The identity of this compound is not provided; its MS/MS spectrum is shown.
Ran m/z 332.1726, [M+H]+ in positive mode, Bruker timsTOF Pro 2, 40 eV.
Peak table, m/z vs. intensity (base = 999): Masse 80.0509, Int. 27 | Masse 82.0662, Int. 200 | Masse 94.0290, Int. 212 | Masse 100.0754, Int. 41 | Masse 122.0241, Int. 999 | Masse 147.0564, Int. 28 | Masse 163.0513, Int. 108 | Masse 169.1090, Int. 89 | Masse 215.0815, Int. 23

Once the [M+H]+ adduct is accounted for, M = 332.1726 - 1.0073 = 331.1653 Da.
35 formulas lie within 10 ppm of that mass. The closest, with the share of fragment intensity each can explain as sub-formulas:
C13H22FN5O4 -0.8 ppm, 99%
C16H21N5O3 +2.7 ppm, 100%
C11H22ClN9O +5.3 ppm, 100%
C10H22N9O2P +5.8 ppm, 100%
Rather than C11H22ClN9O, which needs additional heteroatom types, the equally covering C16H21N5O3 is selected (+2.7 ppm, RDBE 9).
Taking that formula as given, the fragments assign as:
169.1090 C7H13N4O+, loss of C9H9NO2
163.0513 C8H7N2O2+, loss of C8H15N3O
122.0241 C6H4NO2+, loss of C10H18N4O
94.0290 C5H4NO+, loss of C11H18N4O2
82.0662 C5H8N+, loss of C11H14N4O3
Explained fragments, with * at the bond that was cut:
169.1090 *N1CCC(O)(Cn2ccnn2)C1
122.0241 *Oc1ncccc1C(*)=O
94.0290 *Oc1ncccc1*
This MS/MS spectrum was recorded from CC(C)Oc1ncccc1C(=O)N1CCC(O)(Cn2ccnn2)C1, which has the formula C16H21N5O3.
